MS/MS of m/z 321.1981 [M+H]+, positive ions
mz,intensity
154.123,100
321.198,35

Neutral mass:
320.1900
Deduce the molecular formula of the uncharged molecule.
C18H25FN2O2
Functional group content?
amide; tertiary amine; benzene ring; morpholine; aryl fluoride
Putative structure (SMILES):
O=C(NCCc1ccc(F)cc1)C1(N2CCOCC2)CCCC1
MS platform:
Bruker timsTOF Pro 2
Energy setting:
20 eV
CCS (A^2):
172.5
